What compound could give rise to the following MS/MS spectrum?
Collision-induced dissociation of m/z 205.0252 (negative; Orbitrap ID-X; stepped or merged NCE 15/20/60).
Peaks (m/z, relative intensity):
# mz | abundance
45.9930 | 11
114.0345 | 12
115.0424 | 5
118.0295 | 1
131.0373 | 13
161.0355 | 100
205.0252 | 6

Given [M-H]-, one obtains M = 205.0252 + 1.0073 = 206.0325 Da.
For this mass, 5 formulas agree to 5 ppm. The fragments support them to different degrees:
C7H8F2N2OS -0.3 ppm, 1%
C9H6N2O4 -1.4 ppm, 100%
C6H10ClF3O2 +1.6 ppm, 0%
C5H10F3O3P +2.5 ppm, 0%
C9H12ClFS -3.6 ppm, 0%
Evidence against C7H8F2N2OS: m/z 161.0355 is matched only by C8H5N2O2- from C9H6N2O4.
Result: C9H6N2O4 explains the most MS/MS signal at -1.4 ppm, RDBE 8.
Diagnostic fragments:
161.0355 C8H5N2O2-, loss of carbon dioxide (CO2)
131.0373 C8H5NO-, loss of CNO3
115.0424 C8H5N-, loss of CNO4
114.0345 C8H4N-, loss of CHNO4
45.9930 NO2-, loss of C9H5NO2
Product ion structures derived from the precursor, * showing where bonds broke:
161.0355 *c1cc2cccc([N+](=O)[O-])c2[nH]1
115.0424 *c1cc2cccc(*)c2[nH]1
114.0345 *c1cc2cccc(*)c2[nH]1
What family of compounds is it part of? Indolecarboxylic acids and derivatives
The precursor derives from 7-Nitroindole-2-carboxylic acid (C9H6N2O4), SMILES O=C(O)c1cc2cccc([N+](=O)[O-])c2[nH]1.
